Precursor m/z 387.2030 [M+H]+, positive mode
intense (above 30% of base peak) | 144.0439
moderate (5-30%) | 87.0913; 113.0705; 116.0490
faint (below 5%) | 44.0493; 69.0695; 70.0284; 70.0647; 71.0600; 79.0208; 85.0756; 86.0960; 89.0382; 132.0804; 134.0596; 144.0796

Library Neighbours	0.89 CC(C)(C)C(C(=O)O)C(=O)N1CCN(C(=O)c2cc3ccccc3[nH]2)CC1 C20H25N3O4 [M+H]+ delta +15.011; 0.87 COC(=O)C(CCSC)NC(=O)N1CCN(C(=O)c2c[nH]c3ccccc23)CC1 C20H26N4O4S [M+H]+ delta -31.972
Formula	C20H26N4O4
Smiles	C(C)(CC)C(NC(=O)N1CCN(C(=O)c2cc3ccccc3[nH]2)CC1)C(=O)O
Instrument	Orbitrap ID-X
Collision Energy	NCE 60%
